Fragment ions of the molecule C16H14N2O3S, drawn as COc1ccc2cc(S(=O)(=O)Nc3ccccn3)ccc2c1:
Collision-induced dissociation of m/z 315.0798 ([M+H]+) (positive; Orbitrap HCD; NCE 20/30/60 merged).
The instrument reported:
strong (>30%): 315.0799 249.1023 185.0709 175.0754 173.0597
medium (5-30%): 221.0267 142.0413 157.0647 206.0840 145.0647 94.0525 158.0725
